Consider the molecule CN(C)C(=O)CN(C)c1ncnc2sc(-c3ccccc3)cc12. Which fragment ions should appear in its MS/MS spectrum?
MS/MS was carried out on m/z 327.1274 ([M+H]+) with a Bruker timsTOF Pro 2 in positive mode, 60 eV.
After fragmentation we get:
240.0599 100 C13H10N3S+
211.0331 57 C12H7N2S+
213.0486 38 C12H9N2S+
140.0507 25
186.0378 24
184.0250 19
185.0296 17
207.0797 16
206.0727 14
179.0614 13
180.0682 11
121.0116 11
CCS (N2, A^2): 179.1
